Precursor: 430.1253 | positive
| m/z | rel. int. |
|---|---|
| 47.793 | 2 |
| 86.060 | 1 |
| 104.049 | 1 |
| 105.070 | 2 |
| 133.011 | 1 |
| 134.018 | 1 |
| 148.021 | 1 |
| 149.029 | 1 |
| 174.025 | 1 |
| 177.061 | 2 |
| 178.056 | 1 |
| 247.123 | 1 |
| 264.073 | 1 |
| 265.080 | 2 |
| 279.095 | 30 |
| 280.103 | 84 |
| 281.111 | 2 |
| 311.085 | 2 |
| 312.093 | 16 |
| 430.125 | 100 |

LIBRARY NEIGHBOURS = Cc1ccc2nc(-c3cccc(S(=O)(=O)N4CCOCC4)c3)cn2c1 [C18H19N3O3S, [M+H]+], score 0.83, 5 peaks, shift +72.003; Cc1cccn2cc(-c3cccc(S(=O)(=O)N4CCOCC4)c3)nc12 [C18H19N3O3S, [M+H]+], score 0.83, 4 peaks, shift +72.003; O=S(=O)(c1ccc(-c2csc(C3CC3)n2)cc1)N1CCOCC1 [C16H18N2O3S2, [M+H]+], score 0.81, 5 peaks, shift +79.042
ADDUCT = [M+H]+
FORMULA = C21H23N3O3S2
FRAGMENTS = 279.095 C17H15N2S+
RDBE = 12
GROUPS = aniline nitrogen, sulfonamide, benzene ring, morpholine, thiazole
SMILES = Cc1ccc(Nc2nc(-c3ccc(S(=O)(=O)N4CCOCC4)cc3)cs2)cc1C
INSTRUMENT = Orbitrap ID-X
COLLISION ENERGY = stepped or merged NCE 20/60
